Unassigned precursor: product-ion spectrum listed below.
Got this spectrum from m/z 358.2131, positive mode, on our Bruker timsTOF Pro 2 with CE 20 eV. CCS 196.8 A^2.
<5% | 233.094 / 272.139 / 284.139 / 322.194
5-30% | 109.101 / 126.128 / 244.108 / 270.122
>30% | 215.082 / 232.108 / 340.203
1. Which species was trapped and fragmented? [M+H]+
2. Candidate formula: C20H27N3O3
3. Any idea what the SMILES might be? C(O)(C(C)C)C1(CNC(=O)c2nc(-c3cccc(OC)c3)[nH]c2C)CC1
